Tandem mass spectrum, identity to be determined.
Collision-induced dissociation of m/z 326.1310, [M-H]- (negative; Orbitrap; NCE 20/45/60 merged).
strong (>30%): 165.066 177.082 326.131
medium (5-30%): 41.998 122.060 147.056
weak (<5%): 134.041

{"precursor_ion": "C18H17FN3O2-", "formula": "C18H18FN3O2", "rdbe": "11", "smiles": "Cc1cc(C)c(C(=O)NCCc2c[nH]c3ccc(F)cc23)c(=O)[nH]1"}
